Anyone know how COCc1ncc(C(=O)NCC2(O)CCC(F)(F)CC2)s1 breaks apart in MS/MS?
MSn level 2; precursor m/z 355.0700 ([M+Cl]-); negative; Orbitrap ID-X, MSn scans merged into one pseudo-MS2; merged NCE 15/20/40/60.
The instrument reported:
Strong: 41.9983, 56.9803, 319.0930, 355.0698. Medium: 128.0175, 190.0681.
